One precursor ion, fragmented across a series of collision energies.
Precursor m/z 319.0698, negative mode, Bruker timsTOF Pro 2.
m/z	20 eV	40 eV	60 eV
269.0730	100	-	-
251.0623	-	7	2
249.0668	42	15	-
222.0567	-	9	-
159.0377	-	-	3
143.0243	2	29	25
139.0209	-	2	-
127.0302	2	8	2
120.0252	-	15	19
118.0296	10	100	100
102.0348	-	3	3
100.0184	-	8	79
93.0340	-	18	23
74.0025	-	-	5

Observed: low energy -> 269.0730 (C15H10FN2O2-) base peak; high energy -> 118.0296 (C7H4NO-) base peak.
adduct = [M-H]-
formula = C16H11F3N2O2
smiles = c1(OC(F)F)ccccc1C(=O)NCc1ccc(C#N)cc1F
